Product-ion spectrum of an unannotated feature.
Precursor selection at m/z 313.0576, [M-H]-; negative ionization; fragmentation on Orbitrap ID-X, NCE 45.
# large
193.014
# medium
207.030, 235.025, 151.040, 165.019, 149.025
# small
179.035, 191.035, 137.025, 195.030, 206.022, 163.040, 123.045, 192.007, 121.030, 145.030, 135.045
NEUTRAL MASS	314.0638
PRECURSOR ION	C13H13O9-
FRAGMENTS	235.025 C11H7O6-; 207.030 C10H7O5-; 193.014 C9H5O5-; 165.019 C8H5O4-; 151.040 C8H7O3-; 149.025 C8H5O3-
FORMULA	C13H14O9
RDBE	7
CLASS	Benzenoids > Benzene and substituted derivatives
NP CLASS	Shikimates and Phenylpropanoids / Coumarins / Isocoumarins
GROUPS	lactone; phenol; alcohol; benzene ring
SMILES	O=C1OC2C(OC(CO)C(O)C2O)c2c1cc(O)c(O)c2O
NAME	Norbergenin
REPORTED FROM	Ardisia japonica, Mallotus philippinensis, Mallotus japonicus, Ardisia paniculata
